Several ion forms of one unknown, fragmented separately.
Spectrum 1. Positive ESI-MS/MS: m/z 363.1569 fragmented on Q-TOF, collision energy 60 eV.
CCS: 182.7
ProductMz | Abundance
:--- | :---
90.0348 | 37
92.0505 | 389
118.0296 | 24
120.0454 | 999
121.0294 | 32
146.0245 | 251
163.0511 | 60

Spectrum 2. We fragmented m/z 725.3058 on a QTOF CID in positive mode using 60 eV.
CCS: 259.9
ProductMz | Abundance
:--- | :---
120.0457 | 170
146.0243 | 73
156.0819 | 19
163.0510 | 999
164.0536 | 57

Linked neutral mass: 362.1496 from 363.1569 as [M+H]+, 362.1493 from 725.3058 as [2M+H]+
Anyone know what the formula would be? C19H18N6O2
Which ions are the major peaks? from the [2M+H]+ precursor, 163.0510 C8H7N2O2+, 146.0243 C8H4NO2+, 120.0457 C7H6NO+
Inferred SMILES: NC(=O)Nc1ccc(C(=O)N2CC(n3cc(-c4ccccc4)nn3)C2)cc1
What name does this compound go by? {4-[3-(4-phenyl-1H-1,2,3-triazol-1-yl)azetidine-1-carbonyl]phenyl}urea
